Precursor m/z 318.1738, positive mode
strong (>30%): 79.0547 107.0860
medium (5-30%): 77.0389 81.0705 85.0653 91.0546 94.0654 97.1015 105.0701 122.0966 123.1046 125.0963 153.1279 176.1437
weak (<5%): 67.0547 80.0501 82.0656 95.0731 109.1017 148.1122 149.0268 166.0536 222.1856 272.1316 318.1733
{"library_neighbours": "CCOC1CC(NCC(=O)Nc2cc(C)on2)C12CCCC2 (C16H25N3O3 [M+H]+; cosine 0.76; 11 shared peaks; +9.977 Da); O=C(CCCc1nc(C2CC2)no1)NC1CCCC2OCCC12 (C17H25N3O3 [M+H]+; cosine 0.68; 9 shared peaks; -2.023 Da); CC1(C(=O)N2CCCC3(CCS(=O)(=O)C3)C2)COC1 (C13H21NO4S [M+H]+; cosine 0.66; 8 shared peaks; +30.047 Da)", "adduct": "[M+H]+", "formula": "C15H27NO4S", "precursor_ion": "C15H28NO4S+", "fragments": "153.1279 C10H17O+, 125.0963 C8H13O+, 123.1046 C8H13N+, 107.0860 C8H11+, 91.0546 C7H7+, 81.0705 C6H9+, 79.0547 C6H7+, 77.0389 C6H5+", "name": "N-{3-ethoxyspiro[3.4]octan-1-yl}-1-(methoxymethyl)cyclopropane-1-sulfonamide", "smiles": "CCOC1CC(NS(=O)(=O)C2(COC)CC2)C12CCCC2", "instrument": "Bruker timsTOF Pro 2", "collision_energy": "stepped 20/40/60 eV", "ccs": "168.6"}
